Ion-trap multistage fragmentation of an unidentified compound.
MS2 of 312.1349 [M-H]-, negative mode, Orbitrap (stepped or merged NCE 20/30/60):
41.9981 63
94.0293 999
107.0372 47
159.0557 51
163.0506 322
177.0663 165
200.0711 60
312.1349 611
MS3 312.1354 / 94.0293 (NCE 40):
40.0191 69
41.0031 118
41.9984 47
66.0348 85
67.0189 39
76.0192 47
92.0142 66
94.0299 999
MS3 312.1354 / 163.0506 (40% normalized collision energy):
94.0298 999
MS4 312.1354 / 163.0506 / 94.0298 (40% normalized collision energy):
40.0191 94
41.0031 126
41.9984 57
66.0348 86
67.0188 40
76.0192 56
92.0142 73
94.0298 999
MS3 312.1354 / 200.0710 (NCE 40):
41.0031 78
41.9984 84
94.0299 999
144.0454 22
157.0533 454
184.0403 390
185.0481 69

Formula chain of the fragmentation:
C17H18N3O3-, minus C12H14N2O2 gives C5H4NO-
C17H18N3O3-, minus C9H11NO gives C8H7N2O2-, minus C3H3NO gives C5H4NO-
C17H18N3O3-, minus C5H8N2O gives C12H10NO2-
Formula: C17H19N3O3
Smiles: COc1cccc(N2CCN(C(=O)c3cccc(=O)[nH]3)CC2)c1
Name: 6-[4-(3-methoxyphenyl)piperazine-1-carbonyl]-1,2-dihydropyridin-2-one
